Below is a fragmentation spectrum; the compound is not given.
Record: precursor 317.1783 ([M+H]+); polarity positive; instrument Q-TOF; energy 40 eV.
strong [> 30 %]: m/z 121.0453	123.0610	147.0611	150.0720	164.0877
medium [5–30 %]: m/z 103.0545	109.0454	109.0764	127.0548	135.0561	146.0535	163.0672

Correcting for [M+H]+, the parent compound comes out at 317.1783 - 1.0073 = 316.1710 Da.
We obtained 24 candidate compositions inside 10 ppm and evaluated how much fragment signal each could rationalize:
C14H22F2N4O2 -0.2 ppm, 76%
C15H26FN2O2P -1.8 ppm, 79%
C17H21FN4O +3.4 ppm, 100%
C10H18F2N10 +8.3 ppm, 94%
Scoring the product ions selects C17H21FN4O (mass error +3.4 ppm, RDBE 9).
Fragment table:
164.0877 C10H11FN+, loss of C7H11N3O
163.0672 C9H8FN2+, loss of C8H14N2O
150.0720 C9H9FN+, loss of C8H13N3O
123.0610 C8H8F+, loss of C9H14N4O
121.0453 C8H6F+, loss of C9H16N4O
109.0764 C6H9N2+, loss of C11H13FN2O
109.0454 C7H6F+, loss of C10H16N4O; fluorobenzyl
Identification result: N-cyclopropyl-2-(4-fluorophenyl)-2-{[2-(4-methyl-1H-pyrazol-1-yl)ethyl]amino}acetamide (C17H21FN4O) with SMILES Cc1cnn(CCNC(C(=O)NC2CC2)c2ccc(F)cc2)c1.
